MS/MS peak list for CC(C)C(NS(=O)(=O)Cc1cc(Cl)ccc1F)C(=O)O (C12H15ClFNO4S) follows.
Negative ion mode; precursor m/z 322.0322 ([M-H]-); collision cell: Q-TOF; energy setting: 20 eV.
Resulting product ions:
116.072 22 C5H10NO2-
143.007 23 C7H5ClF-
186.996 2
201.974 8 C7H5ClNO2S-
206.969 23 C7H5ClFO2S-
210.069 7
221.980 10 C7H6ClFNO2S-
238.064 5
242.075 6
322.032 100 C12H14ClFNO4S-
CCS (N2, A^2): 166.4
